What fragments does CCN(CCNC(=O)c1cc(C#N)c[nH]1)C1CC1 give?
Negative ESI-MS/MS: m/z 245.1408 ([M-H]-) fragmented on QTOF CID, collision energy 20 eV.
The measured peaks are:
strong (>30%): 217.1098 245.1413
medium (5-30%): 91.0309 160.0520 189.0786
weak (<5%): 134.0363 146.0364 147.0434 161.0592
Ion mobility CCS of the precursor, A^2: 163.4
